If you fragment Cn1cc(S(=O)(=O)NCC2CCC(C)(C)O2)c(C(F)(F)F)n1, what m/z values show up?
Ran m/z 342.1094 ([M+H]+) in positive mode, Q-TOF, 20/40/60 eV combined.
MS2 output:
# peak_mz  Int.
342.1099  5
244.0179  4
242.0211  53
222.0152  9
214.9906  6
212.9947  100
151.0480  8
149.0328  7
146.0294  13
95.0860  85
93.0704  6
67.0545  10
